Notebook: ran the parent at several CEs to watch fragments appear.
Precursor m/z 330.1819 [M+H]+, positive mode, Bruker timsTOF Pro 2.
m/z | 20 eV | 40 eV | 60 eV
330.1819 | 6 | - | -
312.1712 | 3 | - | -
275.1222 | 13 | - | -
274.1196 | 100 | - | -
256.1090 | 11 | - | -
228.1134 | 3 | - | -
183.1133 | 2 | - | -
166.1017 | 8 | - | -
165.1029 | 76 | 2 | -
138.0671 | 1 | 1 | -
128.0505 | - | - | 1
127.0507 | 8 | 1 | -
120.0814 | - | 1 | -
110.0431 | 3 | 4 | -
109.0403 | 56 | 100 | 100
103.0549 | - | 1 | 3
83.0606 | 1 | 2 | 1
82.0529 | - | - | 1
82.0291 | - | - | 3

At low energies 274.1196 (C14H16N3O3+) dominates the spectrum; 109.0403 (C5H5N2O+) does so at high energies.
FRAGMENTS: 274.1196 C14H16N3O3+, 256.1090 C14H14N3O2+, 165.1029 C9H13N2O+, 109.0403 C5H5N2O+
FORMULA: C18H23N3O3
SMILES: Cc1c(C(=O)NCC(C(=O)O)c2ccccc2)cnn1C(C)(C)C
